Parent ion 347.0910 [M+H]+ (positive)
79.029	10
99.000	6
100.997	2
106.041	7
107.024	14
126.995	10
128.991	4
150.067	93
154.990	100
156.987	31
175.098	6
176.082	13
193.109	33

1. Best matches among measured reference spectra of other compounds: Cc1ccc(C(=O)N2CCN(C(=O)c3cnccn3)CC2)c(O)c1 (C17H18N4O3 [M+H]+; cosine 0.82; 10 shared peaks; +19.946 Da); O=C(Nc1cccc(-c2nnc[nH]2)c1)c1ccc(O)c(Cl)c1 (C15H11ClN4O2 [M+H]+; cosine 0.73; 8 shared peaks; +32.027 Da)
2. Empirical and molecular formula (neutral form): C16H15ClN4O3
3. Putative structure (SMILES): O=C(c1cnccn1)N1CCN(C(=O)c2cc(Cl)ccc2O)CC1
4. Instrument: Bruker timsTOF Pro 2
5. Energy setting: 40 eV
6. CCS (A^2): 175.0
